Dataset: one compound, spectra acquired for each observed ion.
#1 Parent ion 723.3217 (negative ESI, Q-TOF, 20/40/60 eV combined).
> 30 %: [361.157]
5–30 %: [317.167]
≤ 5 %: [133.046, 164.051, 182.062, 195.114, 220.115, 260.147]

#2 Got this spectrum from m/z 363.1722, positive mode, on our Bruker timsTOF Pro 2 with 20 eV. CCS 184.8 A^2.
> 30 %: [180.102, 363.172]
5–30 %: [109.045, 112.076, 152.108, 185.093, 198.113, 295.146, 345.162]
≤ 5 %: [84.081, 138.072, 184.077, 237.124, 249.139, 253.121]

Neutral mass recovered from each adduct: 362.1645 from 723.3217 as [2M-H]-; 362.1649 from 363.1722 as [M+H]+.
Formula: C19H23FN2O4
Fragments: from the [2M-H]- precursor, 361.157 C19H22FN2O4-; 317.167 C18H22FN2O2-; 182.062 C9H9FNO2-
Smiles: O=C(O)CN(Cc1ccc(F)cc1)C(=O)C1CCCN(C(=O)C2CC2)C1
Name: 2-[1-(1-cyclopropanecarbonylpiperidin-3-yl)-N-[(4-fluorophenyl)methyl]formamido]acetic acid
